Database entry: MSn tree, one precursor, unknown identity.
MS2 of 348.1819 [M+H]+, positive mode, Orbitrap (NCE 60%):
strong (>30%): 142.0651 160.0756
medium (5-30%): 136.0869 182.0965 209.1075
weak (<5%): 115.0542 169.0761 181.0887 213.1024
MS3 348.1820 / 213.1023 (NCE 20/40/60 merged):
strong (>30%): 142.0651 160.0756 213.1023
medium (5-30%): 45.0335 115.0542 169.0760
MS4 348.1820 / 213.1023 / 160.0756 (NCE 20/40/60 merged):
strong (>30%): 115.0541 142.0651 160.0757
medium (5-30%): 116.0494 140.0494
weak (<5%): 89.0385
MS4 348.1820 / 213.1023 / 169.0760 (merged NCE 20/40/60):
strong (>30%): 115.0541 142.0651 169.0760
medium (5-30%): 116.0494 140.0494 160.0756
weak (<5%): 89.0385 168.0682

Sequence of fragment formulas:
C20H22N5O+, minus C7H9N3 gives C13H13N2O+, minus C3H3N gives C10H10NO+
C20H22N5O+, minus C7H9N3 gives C13H13N2O+, minus C2H4O gives C11H9N2+
Formula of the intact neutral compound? C20H21N5O. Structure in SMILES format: Cc1ccc2nc(C(=O)N3CCN(c4ccnc(C)n4)CC3)ccc2c1. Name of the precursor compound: 6-methyl-2-[4-(2-methylpyrimidin-4-yl)piperazine-1-carbonyl]quinoline.
